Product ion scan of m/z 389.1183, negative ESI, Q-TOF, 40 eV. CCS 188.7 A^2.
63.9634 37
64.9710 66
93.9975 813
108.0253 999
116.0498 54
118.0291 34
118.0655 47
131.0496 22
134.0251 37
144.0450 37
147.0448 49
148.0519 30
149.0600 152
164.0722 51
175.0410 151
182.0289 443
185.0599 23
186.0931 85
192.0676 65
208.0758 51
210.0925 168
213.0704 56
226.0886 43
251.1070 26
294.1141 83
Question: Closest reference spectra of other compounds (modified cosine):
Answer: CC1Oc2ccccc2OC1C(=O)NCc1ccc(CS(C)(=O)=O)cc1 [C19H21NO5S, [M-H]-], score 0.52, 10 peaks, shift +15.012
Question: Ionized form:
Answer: [M-H]-
Question: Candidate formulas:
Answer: C14H21Cl2FN8 (+1.4 ppm), C19H22N2O5S (+1.6 ppm), C15H22N2O10 (-4.8 ppm), C16H30Cl2FO3P (-9.7 ppm); 148 CHNOPSFCl formulas within 10 ppm
Question: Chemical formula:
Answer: C19H22N2O5S
Question: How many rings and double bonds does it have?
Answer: 10
Question: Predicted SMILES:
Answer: CNS(=O)(=O)Cc1ccccc1CNC(=O)C1Oc2ccccc2OC1C
